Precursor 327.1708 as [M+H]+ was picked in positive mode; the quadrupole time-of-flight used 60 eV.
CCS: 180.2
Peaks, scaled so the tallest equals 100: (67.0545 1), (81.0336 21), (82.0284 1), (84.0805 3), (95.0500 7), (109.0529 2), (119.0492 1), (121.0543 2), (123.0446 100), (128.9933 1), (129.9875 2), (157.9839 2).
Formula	C19H22N2O3
Smiles	C1CC(C(=O)Nc2ccccc2)CN(C(=O)c2cc(C)oc2C)C1
